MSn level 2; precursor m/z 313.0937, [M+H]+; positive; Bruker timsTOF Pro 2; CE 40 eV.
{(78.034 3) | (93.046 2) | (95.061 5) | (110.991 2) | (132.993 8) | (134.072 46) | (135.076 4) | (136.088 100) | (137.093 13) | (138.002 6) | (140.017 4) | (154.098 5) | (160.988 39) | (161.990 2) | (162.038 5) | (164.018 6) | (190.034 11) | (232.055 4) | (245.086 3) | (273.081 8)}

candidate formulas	C9H18Cl2N6O2 (-1.3 ppm), C8H9F5N8 (-2.0 ppm), C13H14F2N4OS (+2.5 ppm), C12H16ClF3N2O2 (+3.8 ppm), C13H22Cl2O4 (-9.9 ppm); 55 CHNOPSFCl formulas within 10 ppm
formula	C13H14F2N4OS
name	2-(difluoromethyl)-N-{2-methyl-5H,6H,7H,8H-[1,2,4]triazolo[1,5-a]pyridin-6-yl}thiophene-3-carboxamide
smiles	Cc1nc2n(n1)CC(NC(=O)c1ccsc1C(F)F)CC2
